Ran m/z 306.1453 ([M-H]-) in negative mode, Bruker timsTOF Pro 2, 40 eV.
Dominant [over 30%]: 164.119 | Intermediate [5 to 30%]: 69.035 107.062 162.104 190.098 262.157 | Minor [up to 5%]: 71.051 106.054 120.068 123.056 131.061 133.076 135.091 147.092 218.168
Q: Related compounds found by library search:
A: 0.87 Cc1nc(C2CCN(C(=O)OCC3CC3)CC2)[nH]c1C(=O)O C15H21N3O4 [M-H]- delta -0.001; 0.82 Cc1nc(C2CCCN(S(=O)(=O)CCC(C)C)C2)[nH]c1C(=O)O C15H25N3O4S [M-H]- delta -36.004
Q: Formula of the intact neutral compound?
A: C15H21N3O4
Q: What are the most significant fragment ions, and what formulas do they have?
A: 262.157 C14H20N3O2-, 190.098 C10H12N3O-, 164.119 C9H14N3-, 162.104 C9H12N3-, 69.035 C4H5O-
Q: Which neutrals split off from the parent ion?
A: CO2 (carbon dioxide) to 262.157
Q: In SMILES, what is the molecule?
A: Cc1nc(C2CCCN(C(=O)OCC3CC3)C2)[nH]c1C(=O)O
